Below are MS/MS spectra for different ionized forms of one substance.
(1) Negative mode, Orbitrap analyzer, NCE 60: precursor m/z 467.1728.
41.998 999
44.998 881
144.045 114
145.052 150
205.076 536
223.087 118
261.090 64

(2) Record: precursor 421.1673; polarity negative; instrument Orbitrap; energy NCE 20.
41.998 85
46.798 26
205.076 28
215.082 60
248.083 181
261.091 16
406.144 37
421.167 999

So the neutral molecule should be 422.1746 from 467.1728 as [M+HCOO]-, 422.1746 from 421.1673 as [M-H]-.
Q: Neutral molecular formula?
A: C26H22N4O2
Q: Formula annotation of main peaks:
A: from the [M-H]- precursor, 406.144 C25H18N4O2-, 248.083 C15H10N3O-, 215.082 C12H11N2O2-, 41.998 CNO-
Q: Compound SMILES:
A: COc1ccc2[nH]cc(CCNC(=O)c3cc(-c4ccccn4)nc4ccccc34)c2c1
Q: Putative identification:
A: N-[2-(5-METHOXY-1H-INDOL-3-YL)ETHYL]-2-(PYRIDIN-2-YL)QUINOLINE-4-CARBOXAMIDE
